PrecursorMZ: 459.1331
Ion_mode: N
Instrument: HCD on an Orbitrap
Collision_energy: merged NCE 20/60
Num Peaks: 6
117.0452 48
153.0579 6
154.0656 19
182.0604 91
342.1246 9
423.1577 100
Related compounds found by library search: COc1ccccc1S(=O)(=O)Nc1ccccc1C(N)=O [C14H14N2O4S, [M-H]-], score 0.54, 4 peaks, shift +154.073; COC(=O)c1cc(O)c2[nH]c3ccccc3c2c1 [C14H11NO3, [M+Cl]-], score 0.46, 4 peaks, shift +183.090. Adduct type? [M+Cl]-. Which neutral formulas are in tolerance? C24H20N6O2 (-2.5 ppm), C18H25ClN6O4 (+2.6 ppm), C14H30ClFN2O9 (+3.1 ppm); 93 CHNOPSFCl formulas within 5 ppm. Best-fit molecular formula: C24H20N6O2. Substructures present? amide; benzene ring; pyridine. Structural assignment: Cc1ccc(-c2cc(C(=O)NCc3nncn3-c3ccccc3)c3c(C)noc3n2)cc1.
